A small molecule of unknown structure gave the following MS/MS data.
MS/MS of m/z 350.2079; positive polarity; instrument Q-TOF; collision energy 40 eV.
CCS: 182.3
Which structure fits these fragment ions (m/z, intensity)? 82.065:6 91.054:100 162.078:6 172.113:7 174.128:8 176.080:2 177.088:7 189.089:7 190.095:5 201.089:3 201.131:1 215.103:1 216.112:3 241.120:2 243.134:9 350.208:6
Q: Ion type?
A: [M+H]+
Q: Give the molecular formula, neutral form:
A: C19H23N7
Q: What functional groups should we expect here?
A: tertiary amine; aniline nitrogen; benzene ring; pyrrolidine; pyrazole; pyrimidine
Q: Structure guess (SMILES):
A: Nc1c(NCC2CCN(Cc3ccccc3)C2)ncnc1-n1cccn1
Q: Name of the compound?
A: N4-[(1-benzylpyrrolidin-3-yl)methyl]-6-(1H-pyrazol-1-yl)pyrimidine-4,5-diamine
